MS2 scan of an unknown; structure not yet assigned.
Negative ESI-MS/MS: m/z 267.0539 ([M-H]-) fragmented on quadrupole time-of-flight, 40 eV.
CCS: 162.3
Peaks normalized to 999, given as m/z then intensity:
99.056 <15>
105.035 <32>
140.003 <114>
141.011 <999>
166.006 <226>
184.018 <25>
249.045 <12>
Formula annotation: C12H13ClN2O3. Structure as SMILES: Cc1cc(O)c(Cl)cc1C(=O)NC1(C(N)=O)CC1. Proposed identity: N-(1-carbamoylcyclopropyl)-5-chloro-4-hydroxy-2-methylbenzamide.
